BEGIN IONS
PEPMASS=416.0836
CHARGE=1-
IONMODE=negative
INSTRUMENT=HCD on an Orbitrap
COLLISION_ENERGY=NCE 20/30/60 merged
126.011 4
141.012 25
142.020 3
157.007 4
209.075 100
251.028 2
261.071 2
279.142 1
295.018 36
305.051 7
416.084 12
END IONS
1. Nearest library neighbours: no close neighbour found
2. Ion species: [M-H]-
3. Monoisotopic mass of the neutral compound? 417.0914
4. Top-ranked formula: C20H20ClN3O3S
5. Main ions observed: 141.012 C5H5N2OS-
6. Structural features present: imide, methoxy, benzene ring, aryl chloride
7. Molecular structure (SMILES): CNC(=S)N(Cc1ccc(OC)cc1)C1CC(=O)N(c2ccc(Cl)cc2)C1=O
8. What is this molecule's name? N-[1-(4-chlorophenyl)-2,5-dioxo-3-pyrrolidinyl]-N-(4-methoxybenzyl)-N'-methylthiourea
